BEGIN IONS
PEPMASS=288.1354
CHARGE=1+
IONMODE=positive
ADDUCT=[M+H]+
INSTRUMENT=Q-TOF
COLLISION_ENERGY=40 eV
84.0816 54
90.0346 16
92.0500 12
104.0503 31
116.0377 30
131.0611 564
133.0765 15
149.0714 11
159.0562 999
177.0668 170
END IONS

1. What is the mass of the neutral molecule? 287.1270
2. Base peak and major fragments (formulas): 177.0668 C9H9N2O2+; 159.0562 C9H7N2O+; 131.0611 C8H7N2+; 84.0816 C5H10N+
3. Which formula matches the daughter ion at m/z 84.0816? C5H10N+
4. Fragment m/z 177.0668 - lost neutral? C6H9NO
5. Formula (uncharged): C15H17N3O3
6. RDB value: 9
7. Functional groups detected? ester, amide, benzene ring, pyrrolidine, imidazole
8. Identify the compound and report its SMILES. Cn1cnc2cc(C(=O)OCC(=O)N3CCCC3)ccc21
